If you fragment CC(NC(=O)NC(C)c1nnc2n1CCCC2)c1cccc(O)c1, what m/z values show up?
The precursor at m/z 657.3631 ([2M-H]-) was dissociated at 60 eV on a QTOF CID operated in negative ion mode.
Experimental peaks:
119.0503 = 12; 122.0721 = 3; 134.0608 = 3; 136.0768 = 24; 162.0563 = 24; 165.1146 = 9; 205.0985 = 13; 328.1784 = 100
